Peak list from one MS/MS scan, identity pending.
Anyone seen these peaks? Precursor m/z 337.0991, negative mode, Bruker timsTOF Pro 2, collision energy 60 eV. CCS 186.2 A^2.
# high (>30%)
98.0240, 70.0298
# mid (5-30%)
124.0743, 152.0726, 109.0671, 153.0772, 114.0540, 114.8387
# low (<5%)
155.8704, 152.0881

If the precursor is [M-H]-, then M = 337.0991 + 1.0073 = 338.1064 Da.
formula_candidates=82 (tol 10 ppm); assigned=C16H16F2N2O4; error=-4.3 ppm; rdbe=9
How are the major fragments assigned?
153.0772 C8H11NO2-, loss of C8H4F2NO2
124.0743 C7H10NO-, loss of C9H5F2NO3
114.0540 C5H8NO2-, loss of C11H7F2NO2
98.0240 C4H4NO2-, loss of C12H11F2NO2
70.0298 C3H4NO-, loss of C13H11F2NO3
Substructure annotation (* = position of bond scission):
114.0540 *N1CCC(C(=O)O)C1
The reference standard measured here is 1-[1-(2,4-difluorophenyl)-5-oxopyrrolidine-3-carbonyl]pyrrolidine-3-carboxylic acid, C16H16F2N2O4, O=C(O)C1CCN(C(=O)C2CC(=O)N(c3ccc(F)cc3F)C2)C1.
